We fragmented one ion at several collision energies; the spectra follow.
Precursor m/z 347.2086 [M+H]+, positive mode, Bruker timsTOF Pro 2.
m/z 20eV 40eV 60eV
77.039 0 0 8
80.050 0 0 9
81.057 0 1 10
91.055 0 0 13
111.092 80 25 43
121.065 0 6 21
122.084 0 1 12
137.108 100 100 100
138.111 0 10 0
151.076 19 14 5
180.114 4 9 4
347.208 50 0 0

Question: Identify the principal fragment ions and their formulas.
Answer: 151.076 C9H11O2+, 137.108 C8H13N2+, 122.084 C7H10N2+, 121.065 C8H9O+, 111.092 C6H11N2+, 91.055 C7H7+
Question: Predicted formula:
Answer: C18H26N4O3
Question: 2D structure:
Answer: COc1ccc(CNC(=O)NC(C)c2c(C)nn(C)c2C)c(OC)c1
